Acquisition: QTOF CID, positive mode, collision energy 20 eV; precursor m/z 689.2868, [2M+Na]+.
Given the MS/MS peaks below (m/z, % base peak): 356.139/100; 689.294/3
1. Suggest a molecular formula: C17H20FN3O3
